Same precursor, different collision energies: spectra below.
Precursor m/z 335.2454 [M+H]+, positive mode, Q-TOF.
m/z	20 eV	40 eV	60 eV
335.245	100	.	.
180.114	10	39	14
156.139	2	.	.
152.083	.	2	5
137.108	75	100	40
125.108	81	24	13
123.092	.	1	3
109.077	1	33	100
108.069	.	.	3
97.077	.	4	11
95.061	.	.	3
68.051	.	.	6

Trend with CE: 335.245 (C18H31N4O2+) dominant early, 109.077 (C6H9N2+) dominant late.
Which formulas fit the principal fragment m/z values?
180.114 C9H14N3O+, 137.108 C8H13N2+, 125.108 C7H13N2+, 109.077 C6H9N2+, 97.077 C5H9N2+
Which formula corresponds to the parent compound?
C18H30N4O2
Proper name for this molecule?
3-{3-ethoxyspiro[3.3]heptan-1-yl}-1-[(1-ethyl-3,5-dimethyl-1H-pyrazol-4-yl)methyl]urea
2D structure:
CCOC1CC(NC(=O)NCc2c(C)nn(CC)c2C)C12CCC2
